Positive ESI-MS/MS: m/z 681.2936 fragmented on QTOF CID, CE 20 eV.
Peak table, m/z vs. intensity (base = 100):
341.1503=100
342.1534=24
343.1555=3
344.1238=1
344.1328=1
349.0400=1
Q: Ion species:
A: [2M+H]+
Q: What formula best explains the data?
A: C19H20N2O4
